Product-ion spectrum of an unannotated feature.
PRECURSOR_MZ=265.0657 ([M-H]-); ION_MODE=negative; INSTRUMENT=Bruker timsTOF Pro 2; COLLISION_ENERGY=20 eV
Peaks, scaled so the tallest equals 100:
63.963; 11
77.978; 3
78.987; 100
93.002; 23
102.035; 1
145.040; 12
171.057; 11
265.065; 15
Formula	C12H14N2O3S
Smiles	O=S(C)(=O)CC(C)NC(=O)c1ccc(C#N)cc1
